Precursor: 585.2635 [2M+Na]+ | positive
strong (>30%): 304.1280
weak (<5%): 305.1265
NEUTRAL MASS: 281.1376
FORMULA: C13H19N3O4
INSTRUMENT: Bruker timsTOF Pro 2
COLLISION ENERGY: 40 eV
CCS: 227.9
